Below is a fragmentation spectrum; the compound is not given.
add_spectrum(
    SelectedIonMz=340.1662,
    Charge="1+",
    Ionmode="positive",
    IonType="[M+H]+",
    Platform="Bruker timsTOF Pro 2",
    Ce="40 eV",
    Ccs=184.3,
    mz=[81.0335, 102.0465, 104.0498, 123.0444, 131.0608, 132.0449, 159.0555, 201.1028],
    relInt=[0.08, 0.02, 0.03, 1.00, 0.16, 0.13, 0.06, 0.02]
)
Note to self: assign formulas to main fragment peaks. 132.0449 C8H6NO+; 131.0608 C8H7N2+; 123.0444 C7H7O2+. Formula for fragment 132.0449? C8H6NO+. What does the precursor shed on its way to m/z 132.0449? C11H16N2O2. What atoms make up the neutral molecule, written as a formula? C19H21N3O3. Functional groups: amide, benzene ring, furan. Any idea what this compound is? 2,5-dimethyl-N-[phenyl(5-propyl-1,2,4-oxadiazol-3-yl)methyl]furan-3-carboxamide. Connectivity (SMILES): C(NC(=O)c1cc(C)oc1C)(c1ccccc1)c1noc(CCC)n1.
